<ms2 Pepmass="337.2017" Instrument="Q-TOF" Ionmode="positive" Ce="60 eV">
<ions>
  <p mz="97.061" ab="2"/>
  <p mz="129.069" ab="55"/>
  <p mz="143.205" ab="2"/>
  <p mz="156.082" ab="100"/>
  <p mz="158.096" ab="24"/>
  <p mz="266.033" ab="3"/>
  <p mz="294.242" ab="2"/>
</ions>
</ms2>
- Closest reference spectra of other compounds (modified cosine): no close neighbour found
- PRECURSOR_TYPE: [M+H]+
- Formula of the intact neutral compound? C20H24N4O
- Top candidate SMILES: Cc1ccc2nc(C)c(C(=O)NCC(C)Cn3ccnc3C)cc2c1
